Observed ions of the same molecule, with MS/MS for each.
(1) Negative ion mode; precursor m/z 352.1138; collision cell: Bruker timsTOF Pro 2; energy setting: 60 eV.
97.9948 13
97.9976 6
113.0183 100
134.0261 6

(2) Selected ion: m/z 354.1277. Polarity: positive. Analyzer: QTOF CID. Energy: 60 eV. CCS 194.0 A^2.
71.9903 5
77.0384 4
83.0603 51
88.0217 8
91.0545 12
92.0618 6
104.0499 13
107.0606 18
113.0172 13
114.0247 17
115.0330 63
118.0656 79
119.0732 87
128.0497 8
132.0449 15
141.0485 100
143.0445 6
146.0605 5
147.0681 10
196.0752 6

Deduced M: 353.1211 from 352.1138 as [M-H]-; 353.1204 from 354.1277 as [M+H]+.
Neutral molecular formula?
C19H19N3O2S
Assigned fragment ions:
from the [M+H]+ precursor, 141.0485 C6H9N2S+, 119.0732 C8H9N+, 118.0656 C8H8N+, 115.0330 C4H7N2S+, 83.0603 C4H7N2+
Enter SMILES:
N(C(=O)C(C)Sc1nccn1C)c1ccc(Oc2ccccc2)cc1
